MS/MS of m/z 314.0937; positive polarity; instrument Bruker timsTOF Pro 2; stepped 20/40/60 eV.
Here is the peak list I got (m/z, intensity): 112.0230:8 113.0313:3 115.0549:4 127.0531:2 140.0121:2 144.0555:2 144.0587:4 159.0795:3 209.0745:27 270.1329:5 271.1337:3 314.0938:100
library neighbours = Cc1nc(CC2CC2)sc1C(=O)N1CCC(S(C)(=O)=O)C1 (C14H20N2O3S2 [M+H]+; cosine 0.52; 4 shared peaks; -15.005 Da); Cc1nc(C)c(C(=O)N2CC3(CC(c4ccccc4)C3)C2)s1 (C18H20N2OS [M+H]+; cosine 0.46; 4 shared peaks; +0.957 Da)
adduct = [M+Na]+
candidate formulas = C22H13N (-1.1 ppm), C14H17N3O2S (+1.1 ppm), C9H12F3N7O (-3.7 ppm), C11H16ClF2N5 (-6.0 ppm), C6H13F4N7O2 (-7.6 ppm); 36 CHNOPSFCl formulas within 10 ppm
formula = C14H17N3O2S
rdbe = 8
smiles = Cc1csc(C2CCCCN2C(=O)c2cc(C)on2)n1
